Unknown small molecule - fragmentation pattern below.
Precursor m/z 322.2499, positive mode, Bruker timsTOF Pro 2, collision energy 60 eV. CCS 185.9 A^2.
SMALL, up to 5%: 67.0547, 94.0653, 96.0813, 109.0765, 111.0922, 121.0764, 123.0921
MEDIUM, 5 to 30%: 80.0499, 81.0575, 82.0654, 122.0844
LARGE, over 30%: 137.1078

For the [M+H]+ case the neutral comes to 322.2499 - 1.0073 = 321.2426 Da.
10 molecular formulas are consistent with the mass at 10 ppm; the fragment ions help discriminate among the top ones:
C18H31N3O2 +3.1 ppm, 100%
C13H29F2N7 -8.2 ppm, 22%
C23H31N -9.4 ppm, 22%
Anyone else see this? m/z 137.1078 fits C8H13N2+ from C18H31N3O2 but nothing from C23H31N.
Assigned: C18H31N3O2; ppm error +3.1; rings + double bonds 5.
Major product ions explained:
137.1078 C8H13N2+, loss of C10H19NO2
122.0844 C7H10N2+, loss of C11H22NO2
121.0764 C7H9N2+, loss of C11H23NO2
96.0813 C6H10N+, loss of C12H22N2O2
82.0654 C5H8N+, loss of C13H24N2O2
81.0575 C5H7N+, loss of C13H25N2O2
80.0499 C5H6N+, loss of C13H26N2O2
Substructures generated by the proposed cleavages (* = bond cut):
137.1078 *C(C)c1c(C)nn(C)c1C
Spectrum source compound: C1CCCCC1(CNC(=O)C(C)c1c(C)nn(C)c1C)COC, C18H31N3O2.
